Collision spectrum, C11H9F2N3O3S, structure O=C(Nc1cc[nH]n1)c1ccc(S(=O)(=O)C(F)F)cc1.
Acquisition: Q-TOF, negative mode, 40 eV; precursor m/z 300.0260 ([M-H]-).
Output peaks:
108.021:466[C4H2N3O-] 114.967:21[CHF2O2S-] 139.994:28 184.052:91[C10H6N3O-] 185.059:999[C10H7N3O-]
Ion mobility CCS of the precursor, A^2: 160.0
